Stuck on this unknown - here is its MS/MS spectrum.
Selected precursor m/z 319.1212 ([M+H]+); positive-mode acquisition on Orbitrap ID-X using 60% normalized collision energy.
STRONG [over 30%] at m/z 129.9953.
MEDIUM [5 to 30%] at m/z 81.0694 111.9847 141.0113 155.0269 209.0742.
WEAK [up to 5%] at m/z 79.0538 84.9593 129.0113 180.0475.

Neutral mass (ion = [M+H]+): 319.1212 - 1.0073 = 318.1139 Da.
Searched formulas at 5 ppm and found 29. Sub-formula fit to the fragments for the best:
C14H20ClFN2O3 -2.3 ppm, 21%
C7H17ClF2N8O2 +2.6 ppm, 19%
C15H18N4O2S -3.5 ppm, 98%
The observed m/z 111.9847 matches C4H2NOS+, which is contained in C15H18N4O2S and absent from C14H20ClFN2O3.
The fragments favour C15H18N4O2S (-3.5 ppm; RDBE 9).
Given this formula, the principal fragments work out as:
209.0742 C10H13N2OS+, loss of C5H6N2O
155.0269 C6H7N2OS+, loss of C9H12N2O
141.0113 C5H5N2OS+, loss of C10H14N2O
111.9847 C4H2NOS+, loss of C11H17N3O
81.0694 C6H9+, loss of C9H10N4O2S
These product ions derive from Cc1cnc(OCC2CCCN(C(=O)c3cscn3)C2)nc1, molecular formula C15H18N4O2S.
